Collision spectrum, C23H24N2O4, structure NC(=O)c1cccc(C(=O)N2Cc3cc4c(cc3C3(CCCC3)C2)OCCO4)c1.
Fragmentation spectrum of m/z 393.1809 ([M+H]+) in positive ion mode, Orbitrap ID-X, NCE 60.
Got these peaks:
mz = [187.0749, 149.0593, 148.0389, 138.0546, 123.0437, 121.0644, 120.0440, 103.0175, 95.0488, 93.0695, 92.0491, 91.0539]
rel = [4, 100, 46, 6, 5, 7, 8, 2, 3, 4, 11, 5]
ann = ["C12H11O2+", "C9H9O2+", "C8H6NO2+", "", "C7H7O2+", "C8H9O+", "C7H6NO+", "C7H3O+", "C6H7O+", "C7H9+", "C6H6N+", "C7H7+"]
